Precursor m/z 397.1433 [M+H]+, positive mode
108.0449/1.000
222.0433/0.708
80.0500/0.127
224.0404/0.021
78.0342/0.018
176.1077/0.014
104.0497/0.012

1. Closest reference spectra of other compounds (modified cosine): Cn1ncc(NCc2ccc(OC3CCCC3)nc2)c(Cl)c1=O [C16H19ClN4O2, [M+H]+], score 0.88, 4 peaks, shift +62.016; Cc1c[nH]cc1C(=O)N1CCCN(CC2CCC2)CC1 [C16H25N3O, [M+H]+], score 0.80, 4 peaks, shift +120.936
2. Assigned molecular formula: C21H21ClN4O2
3. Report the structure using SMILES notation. O=c1c(Cl)c(NCc2cccnc2OC2CCCC2)cnn1-c1ccccc1
4. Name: 4-chloro-5-({[2-(cyclopentyloxy)pyridin-3-yl]methyl}amino)-2-phenyl-2,3-dihydropyridazin-3-one
5. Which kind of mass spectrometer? Bruker timsTOF Pro 2
6. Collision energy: 40 eV
7. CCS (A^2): 194.4
